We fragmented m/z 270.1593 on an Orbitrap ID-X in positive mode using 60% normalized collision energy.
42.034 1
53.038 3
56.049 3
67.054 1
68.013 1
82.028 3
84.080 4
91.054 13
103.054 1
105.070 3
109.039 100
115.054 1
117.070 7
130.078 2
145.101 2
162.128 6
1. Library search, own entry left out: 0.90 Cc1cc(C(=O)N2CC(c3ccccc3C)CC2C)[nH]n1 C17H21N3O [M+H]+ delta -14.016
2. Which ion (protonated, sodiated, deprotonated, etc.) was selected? [M+H]+
3. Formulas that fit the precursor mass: C8H23N5O3S (-0.5 ppm), C11H19F4N3 (+1.9 ppm), C16H19N3O (-2.9 ppm), C8H21ClFN7 (-4.0 ppm); 5 CHNOPSFCl formulas within 5 ppm
4. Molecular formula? C16H19N3O
5. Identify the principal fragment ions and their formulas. 162.128 C11H16N+; 117.070 C9H9+; 109.039 C5H5N2O+; 91.054 C7H7+; 84.080 C5H10N+; 82.028 C4H4NO+; 56.049 C3H6N+
6. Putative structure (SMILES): Cc1[nH]ncc1C(=O)N1CCC(c2ccccc2)CC1
7. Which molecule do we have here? 1-(5-methyl-1H-pyrazole-4-carbonyl)-4-phenylpiperidine
